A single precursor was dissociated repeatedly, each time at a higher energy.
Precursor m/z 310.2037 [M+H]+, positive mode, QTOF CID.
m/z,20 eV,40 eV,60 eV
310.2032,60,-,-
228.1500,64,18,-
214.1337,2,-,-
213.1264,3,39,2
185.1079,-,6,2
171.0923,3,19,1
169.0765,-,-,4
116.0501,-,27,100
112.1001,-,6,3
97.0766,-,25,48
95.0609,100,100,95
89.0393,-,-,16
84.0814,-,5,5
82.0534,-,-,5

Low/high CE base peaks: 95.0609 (C5H7N2+) / 116.0501 (C8H6N+).
1. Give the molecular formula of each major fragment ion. 228.1500 C14H18N3+; 213.1264 C13H15N3+; 171.0923 C11H11N2+; 116.0501 C8H6N+; 97.0766 C5H9N2+; 95.0609 C5H7N2+; 89.0393 C7H5+
2. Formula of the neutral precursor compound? C18H23N5
3. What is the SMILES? CC1CN(Cc2ccc(C#N)cc2)CCN1Cc1nccn1C
